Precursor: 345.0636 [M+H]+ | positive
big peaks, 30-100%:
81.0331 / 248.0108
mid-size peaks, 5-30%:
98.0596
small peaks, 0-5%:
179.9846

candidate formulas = C17H13ClN2O4 (-0.2 ppm), C12H10F2N4O6 (-1.5 ppm), C11H8N10O2S (+3.1 ppm), C17H16Cl2F2O (+4.9 ppm); 59 CHNOPSFCl formulas within 5 ppm
formula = C17H13ClN2O4
fragments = 248.0108 C12H7ClNO3+, 98.0596 C5H8NO+, 81.0331 C5H5O+
rdbe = 12
groups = amide; benzene ring; furan; aryl chloride
smiles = O=C(Nc1ccc(Cl)cc1C(=O)NCc1ccco1)c1ccco1
instrument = Orbitrap ID-X
collision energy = 20% (normalized)
